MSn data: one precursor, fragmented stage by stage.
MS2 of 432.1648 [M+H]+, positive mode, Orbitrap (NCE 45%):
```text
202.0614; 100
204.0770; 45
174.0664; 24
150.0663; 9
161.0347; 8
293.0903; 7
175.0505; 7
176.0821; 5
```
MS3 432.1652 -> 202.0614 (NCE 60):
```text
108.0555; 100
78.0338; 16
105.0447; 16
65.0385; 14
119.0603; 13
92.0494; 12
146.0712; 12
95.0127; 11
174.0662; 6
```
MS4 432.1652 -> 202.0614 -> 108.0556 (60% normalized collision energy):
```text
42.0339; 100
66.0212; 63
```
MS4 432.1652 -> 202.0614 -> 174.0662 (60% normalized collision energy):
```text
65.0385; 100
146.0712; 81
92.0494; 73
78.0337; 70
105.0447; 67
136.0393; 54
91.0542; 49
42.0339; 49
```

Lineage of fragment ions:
C21H21F3N5O2+ -(C11H13F3N2)-> C10H8N3O2+ -(CO)-> C9H8N3O+
Question: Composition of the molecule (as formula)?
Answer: C21H20F3N5O2
Question: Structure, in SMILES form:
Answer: c1ccc(N2CCN(C(=O)c3ccc(=O)n(-c4cnn(C)c4)c3)CC2)cc1C(F)(F)F
